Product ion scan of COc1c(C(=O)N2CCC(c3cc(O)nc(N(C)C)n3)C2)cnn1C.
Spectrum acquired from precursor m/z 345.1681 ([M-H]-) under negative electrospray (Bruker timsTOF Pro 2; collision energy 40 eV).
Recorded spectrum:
major at m/z 97.042, 140.045, 345.167.
moderate at m/z 205.111, 124.029, 162.065, 164.082, 221.138, 330.146, 190.098.
